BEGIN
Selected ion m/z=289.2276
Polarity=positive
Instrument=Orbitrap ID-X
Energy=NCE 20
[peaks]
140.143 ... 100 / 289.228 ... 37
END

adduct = [M+H]+
formula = C18H28N2O
class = Organic acids and derivatives > Carboxylic acids and derivatives > Amino acids, peptides, and analogues
groups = amide, tertiary amine, benzene ring, piperidine
smiles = CCCCN1CCCCC1C(=O)Nc1c(C)cccc1C
name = Levobupivacaine
